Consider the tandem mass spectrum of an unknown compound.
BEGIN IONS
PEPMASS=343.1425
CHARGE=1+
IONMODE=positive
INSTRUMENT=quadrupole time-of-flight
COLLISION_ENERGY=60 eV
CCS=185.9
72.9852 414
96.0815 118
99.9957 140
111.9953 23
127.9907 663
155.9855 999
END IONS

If [M+H]+ is correct, the neutral compound is 343.1425 - 1.0073 = 342.1352 Da.
formula_candidates=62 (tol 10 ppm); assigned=C16H23ClN2O4; error=+1.7 ppm; rdbe=6
Working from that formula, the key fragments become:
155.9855 C6H3ClNO2+, loss of C10H21NO2
127.9907 C5H3ClNO+, loss of C11H21NO3
99.9957 C4H3ClN+, loss of C12H21NO4
96.0815 C6H10N+, loss of C10H14ClNO4
Likely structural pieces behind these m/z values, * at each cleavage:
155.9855 *Oc1ncc(C(*)=O)cc1Cl
127.9907 *Oc1ncc(*)cc1Cl
Formula C16H23ClN2O4 - structure COCC1(CO)CCN(C(=O)c2cnc(OC(C)C)c(Cl)c2)C1.
